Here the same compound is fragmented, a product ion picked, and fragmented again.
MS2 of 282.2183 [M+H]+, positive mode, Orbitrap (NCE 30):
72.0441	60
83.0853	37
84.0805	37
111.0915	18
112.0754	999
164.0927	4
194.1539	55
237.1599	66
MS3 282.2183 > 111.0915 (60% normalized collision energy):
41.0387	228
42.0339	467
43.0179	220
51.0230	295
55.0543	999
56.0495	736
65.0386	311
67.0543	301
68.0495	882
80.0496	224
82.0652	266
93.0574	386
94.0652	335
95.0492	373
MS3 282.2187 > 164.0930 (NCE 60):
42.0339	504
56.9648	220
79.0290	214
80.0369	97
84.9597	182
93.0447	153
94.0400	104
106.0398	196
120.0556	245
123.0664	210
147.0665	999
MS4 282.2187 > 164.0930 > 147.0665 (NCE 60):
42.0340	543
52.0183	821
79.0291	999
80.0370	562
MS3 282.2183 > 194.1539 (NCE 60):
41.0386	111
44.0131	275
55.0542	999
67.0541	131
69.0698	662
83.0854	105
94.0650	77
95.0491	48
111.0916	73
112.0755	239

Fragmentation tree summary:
C15H28N3O2+ -(C9H17NO2)-> C6H11N2+
C15H28N3O2+ -(C3H8N2O)-> C12H20NO+
Which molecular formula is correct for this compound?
C15H27N3O2
Structural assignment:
CN(C)C(=O)N1CCC(C(=O)NC2CCCCC2)CC1
